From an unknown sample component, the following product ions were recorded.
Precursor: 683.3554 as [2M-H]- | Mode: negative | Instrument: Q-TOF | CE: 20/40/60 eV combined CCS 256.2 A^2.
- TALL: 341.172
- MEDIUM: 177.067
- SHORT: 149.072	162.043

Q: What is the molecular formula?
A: C17H22N6O2
Q: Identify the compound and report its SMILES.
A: Cc1nc(C)c(CCC(=O)N2CCN(c3ncccn3)CC2)c(=O)[nH]1
Q: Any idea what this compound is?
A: 2,6-dimethyl-5-{3-oxo-3-[4-(pyrimidin-2-yl)piperazin-1-yl]propyl}-3,4-dihydropyrimidin-4-one
